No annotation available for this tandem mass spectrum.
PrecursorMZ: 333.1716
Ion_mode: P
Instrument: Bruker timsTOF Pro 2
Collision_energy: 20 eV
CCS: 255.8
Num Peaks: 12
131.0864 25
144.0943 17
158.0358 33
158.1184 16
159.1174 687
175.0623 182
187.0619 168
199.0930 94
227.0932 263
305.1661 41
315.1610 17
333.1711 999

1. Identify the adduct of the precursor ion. [M+H]+
2. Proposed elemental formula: C20H20N4O
3. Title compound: 3-[2-(2,3-dimethylphenyl)pyrrolidine-1-carbonyl]-1,2,4-benzotriazine
4. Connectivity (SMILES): Cc1cccc(C2CCCN2C(=O)c2nnc3ccccc3n2)c1C
